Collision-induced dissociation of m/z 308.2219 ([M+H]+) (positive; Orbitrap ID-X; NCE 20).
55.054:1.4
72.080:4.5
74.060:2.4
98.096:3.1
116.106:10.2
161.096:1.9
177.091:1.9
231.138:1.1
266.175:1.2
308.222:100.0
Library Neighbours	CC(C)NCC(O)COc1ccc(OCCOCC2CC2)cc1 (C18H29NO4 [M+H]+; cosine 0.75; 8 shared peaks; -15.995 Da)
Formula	C18H29NO3
Fragments	116.106 C6H14NO+; 98.096 C6H12N+; 72.080 C4H10N+
Smiles	CC(C)NCC(O)COc1ccc(CCOCC2CC2)cc1
Name	Levobetaxolol
